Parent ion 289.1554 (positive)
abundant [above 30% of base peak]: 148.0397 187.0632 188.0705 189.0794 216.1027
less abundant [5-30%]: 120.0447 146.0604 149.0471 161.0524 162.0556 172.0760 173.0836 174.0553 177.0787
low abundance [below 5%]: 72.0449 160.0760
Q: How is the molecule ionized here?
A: [M+H]+
Q: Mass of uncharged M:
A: 288.1474
Q: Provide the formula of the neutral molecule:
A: C16H20N2O3
Q: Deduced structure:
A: CCNC(=O)c1cc2c(OCC)cc3c(c2[nH]1)OC(C)C3
Q: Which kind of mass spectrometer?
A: Bruker timsTOF Pro 2
Q: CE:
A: 40 eV
Q: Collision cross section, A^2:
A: 173.6
